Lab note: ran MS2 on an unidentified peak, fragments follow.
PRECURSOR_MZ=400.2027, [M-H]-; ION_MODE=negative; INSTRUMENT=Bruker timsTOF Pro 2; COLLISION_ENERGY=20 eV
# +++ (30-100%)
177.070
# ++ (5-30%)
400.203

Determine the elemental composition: C17H31N5O4S. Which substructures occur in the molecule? sulfonamide; urea; piperidine; pyrrolidine. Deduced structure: CS(=O)(=O)NC1CCCN(C(=O)NC2CCCN(C(=O)N3CCCC3)C2)C1.
